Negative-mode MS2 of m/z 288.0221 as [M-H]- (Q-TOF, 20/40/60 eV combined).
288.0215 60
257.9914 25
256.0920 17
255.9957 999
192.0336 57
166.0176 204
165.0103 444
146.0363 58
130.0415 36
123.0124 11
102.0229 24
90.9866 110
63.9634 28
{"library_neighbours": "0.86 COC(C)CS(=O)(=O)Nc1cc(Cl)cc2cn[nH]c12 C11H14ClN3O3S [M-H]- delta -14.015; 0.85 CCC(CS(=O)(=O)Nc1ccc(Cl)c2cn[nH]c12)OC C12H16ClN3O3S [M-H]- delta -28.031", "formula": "C10H12ClN3O3S", "fragments": "255.9957 C9H7ClN3O2S-; 166.0176 C7H5ClN3-; 90.9866 C2H3O2S-", "neutral_losses": "CH4O (methanol) to 255.9957", "groups": "methoxy; aniline nitrogen; sulfonamide; benzene ring; pyrazole; aryl chloride", "smiles": "COCCS(=O)(=O)Nc1ccc(Cl)c2cn[nH]c12"}
